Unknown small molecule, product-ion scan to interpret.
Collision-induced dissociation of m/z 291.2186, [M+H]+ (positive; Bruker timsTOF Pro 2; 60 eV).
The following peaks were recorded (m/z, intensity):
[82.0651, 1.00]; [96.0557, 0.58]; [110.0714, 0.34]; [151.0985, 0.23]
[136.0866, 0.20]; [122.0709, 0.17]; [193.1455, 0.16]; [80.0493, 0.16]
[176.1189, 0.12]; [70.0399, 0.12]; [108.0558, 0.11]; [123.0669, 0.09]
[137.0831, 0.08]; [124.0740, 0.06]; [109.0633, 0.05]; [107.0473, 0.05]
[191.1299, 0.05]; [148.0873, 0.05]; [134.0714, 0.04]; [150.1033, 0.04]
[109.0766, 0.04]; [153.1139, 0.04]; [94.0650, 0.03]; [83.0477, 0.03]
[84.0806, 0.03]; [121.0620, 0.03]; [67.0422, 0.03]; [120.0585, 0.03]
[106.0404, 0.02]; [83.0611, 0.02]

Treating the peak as [M+H]+ leaves a neutral of 291.2186 - 1.0073 = 290.2113 Da.
10 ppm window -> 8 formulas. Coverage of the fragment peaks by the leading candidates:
C13H27FN4O2 -1.7 ppm, 48%
C16H26N4O +2.3 ppm, 100%
C14H31N2O2P -3.4 ppm, 85%
C9H23FN10 +7.6 ppm, 74%
The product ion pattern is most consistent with C16H26N4O (mass error +2.3 ppm, RDBE 6).
Identify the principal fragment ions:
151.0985 C7H11N4+, loss of C9H16O
136.0866 C7H10N3+, loss of C9H17NO
110.0714 C5H8N3+, loss of C11H19NO
96.0557 C4H6N3+, loss of C12H21NO
82.0651 C5H8N+, loss of C11H19N3O
Explained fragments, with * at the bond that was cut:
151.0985 *N1CCC(c2nncn2*)CC1
110.0714 *c1nncn1C1CC1
82.0651 *C1CCN(*)CC1
The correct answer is 1-[4-(4-cyclopropyl-4H-1,2,4-triazol-3-yl)piperidin-1-yl]-3,3-dimethylbutan-1-one, C16H26N4O, SMILES CC(C)(C)CC(=O)N1CCC(c2nncn2C2CC2)CC1.
